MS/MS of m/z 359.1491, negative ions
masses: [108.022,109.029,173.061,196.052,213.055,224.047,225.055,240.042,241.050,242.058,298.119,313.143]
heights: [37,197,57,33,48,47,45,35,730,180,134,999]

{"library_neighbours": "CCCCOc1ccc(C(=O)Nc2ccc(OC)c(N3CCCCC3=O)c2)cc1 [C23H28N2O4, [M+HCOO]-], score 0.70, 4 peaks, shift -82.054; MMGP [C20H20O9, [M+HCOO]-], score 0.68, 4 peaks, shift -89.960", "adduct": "[M+HCOO]-", "formula": "C19H22O4", "precursor_ion": "C20H23O6-", "fragments": "313.143 C19H21O4-, 298.119 C18H18O4-, 242.058 C14H10O4-, 241.050 C14H9O4-, 225.055 C14H9O3-, 224.047 C14H8O3-, 213.055 C13H9O3-, 109.029 C6H5O2-", "rdbe": "9", "class": "Lignans, neolignans and related compounds > Aryltetralin lignans", "smiles": "COc1cc2c(cc1O)C(c1ccc(O)c(O)c1)C(C)C(C)C2", "name": "(+)-(7'S,8S,8'S)-3',4,4'-trihydroxy-5-methoxy-2,7'-cyclolignan", "reported_from": "Machilus robusta", "instrument": "Orbitrap ID-X, MSn scans merged into one pseudo-MS2", "collision_energy": "merged NCE 15/20/40/60"}
